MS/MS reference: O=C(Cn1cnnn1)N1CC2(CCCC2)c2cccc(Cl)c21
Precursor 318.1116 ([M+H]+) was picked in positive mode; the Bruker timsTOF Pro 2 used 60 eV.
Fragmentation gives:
strong (>30%): 140.0267 [C7H7ClN+] 143.0735 [C10H9N+] 164.0266 [C9H7ClN+]
medium (5-30%): 77.0394 [C6H5+] 117.0579 [C8H7N+] 128.0502 [C9H6N+] 130.0656 [C9H8N+] 131.0705 156.0813 [C11H10N+] 157.0883 [C11H11N+] 170.0969 [C12H12N+] 171.1041 [C12H13N+] 177.0342 178.0419 [C10H9ClN+] 184.1125 [C13H14N+]
weak (<5%): 168.0811 [C12H10N+]
CCS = 177.1
